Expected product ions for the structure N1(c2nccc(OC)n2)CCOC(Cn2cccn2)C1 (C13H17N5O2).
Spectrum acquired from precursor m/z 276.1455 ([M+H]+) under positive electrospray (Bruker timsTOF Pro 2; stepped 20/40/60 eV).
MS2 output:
moz = [95.0613, 107.0623, 109.0408, 125.0712, 152.0827, 164.0842, 208.1092, 276.1461]
I = [6, 12, 16, 30, 27, 6, 25, 100]
ann = ["C5H7N2+", "C6H7N2+", "C5H5N2O+", "C6H9N2O+", "C7H10N3O+", "C8H10N3O+", "C10H14N3O2+", "C13H18N5O2+"]
